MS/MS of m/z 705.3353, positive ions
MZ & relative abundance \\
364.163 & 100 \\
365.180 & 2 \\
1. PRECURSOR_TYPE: [2M+Na]+
2. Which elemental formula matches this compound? C19H23N3O3
3. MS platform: Bruker timsTOF Pro 2
4. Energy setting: 40 eV
5. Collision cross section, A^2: 274.3
